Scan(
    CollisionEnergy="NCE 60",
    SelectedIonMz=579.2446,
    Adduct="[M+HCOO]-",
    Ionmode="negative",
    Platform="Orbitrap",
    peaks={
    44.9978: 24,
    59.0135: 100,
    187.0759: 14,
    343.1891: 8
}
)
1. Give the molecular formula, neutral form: C28H38O10
2. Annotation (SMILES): C=C1CC2C3(C)C(OC(C)=O)CC(=O)OC(C)(C)C3C(O)C(OC(C)=O)C2(C)C2C(=O)OC(C)C(=O)C12C
